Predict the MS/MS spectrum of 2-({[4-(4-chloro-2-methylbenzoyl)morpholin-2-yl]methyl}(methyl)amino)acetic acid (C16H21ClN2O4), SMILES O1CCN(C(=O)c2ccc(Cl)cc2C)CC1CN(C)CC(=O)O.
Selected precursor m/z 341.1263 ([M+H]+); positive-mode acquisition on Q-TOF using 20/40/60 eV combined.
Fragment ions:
89.039 (4), 99.000 (2), 125.016 (36), 128.071 (3), 153.011 (100), 252.079 (9), 295.120 (4), 341.127 (64)
